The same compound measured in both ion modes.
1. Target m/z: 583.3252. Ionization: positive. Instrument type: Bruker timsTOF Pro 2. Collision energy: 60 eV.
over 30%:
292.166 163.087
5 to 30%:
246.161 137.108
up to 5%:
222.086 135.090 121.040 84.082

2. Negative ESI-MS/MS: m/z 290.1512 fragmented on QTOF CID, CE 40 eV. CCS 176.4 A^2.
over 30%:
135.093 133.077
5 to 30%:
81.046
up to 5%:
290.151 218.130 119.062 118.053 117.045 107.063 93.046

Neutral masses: 291.1590 from 583.3252 as [2M+H]+, 291.1585 from 290.1512 as [M-H]-.
- Identify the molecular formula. C15H21N3O3
- Fragment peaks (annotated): from the [M-H]- precursor, 135.093 C8H11N2-, 133.077 C8H9N2-, 93.046 C5H5N2-, 81.046 C4H5N2-
- Suggested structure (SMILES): CC1CCn2ncc(C(=O)NC(CC3CC3)C(=O)O)c2C1
